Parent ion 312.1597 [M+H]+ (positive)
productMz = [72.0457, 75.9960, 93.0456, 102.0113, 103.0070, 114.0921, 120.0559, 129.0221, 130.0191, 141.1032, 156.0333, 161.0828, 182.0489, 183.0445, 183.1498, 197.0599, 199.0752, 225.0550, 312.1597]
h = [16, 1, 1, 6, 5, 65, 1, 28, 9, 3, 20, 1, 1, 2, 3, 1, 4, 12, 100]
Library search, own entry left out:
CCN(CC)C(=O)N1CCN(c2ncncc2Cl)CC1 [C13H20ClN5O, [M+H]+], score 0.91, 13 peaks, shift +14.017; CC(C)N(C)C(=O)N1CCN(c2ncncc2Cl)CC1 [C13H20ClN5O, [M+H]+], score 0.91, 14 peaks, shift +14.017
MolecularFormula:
C14H22ClN5O
Assigned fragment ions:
156.0333 C6H7ClN3+, 114.0921 C6H12NO+, 72.0457 C3H6NO+
Structural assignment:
n1cncc(Cl)c1N1CCN(C(=O)N(CC)C(C)C)CC1
MS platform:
Bruker timsTOF Pro 2
CE:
20/40/60 eV combined
